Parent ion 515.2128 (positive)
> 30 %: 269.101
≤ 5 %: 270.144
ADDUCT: [2M+Na]+
FORMULA: C12H14N4O2
FRAGMENTS: 269.101 C12H14N4NaO2+
INSTRUMENT: Bruker timsTOF Pro 2
COLLISION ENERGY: 20 eV
CCS: 218.9
